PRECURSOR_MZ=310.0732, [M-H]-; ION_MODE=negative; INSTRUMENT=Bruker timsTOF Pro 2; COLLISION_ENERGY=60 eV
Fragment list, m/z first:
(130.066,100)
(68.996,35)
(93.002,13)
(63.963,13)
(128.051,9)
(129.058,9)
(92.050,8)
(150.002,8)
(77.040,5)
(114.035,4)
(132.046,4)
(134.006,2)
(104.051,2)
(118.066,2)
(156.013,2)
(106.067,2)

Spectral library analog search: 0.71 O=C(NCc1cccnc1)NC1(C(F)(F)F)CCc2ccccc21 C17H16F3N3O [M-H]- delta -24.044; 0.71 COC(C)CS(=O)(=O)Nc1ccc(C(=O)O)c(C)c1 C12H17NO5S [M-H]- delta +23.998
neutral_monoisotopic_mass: 311.0803
Neutral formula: C12H16F3NO3S
Formula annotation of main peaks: 130.066 C9H8N-, 93.002 C2H5O2S-, 68.996 CF3-
Best-matching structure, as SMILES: N(CC(C)(O)C(F)(F)F)c1ccccc1S(=O)(=O)CC
Identity: 3-{[2-(ethanesulfonyl)phenyl]amino}-1,1,1-trifluoro-2-methylpropan-2-ol
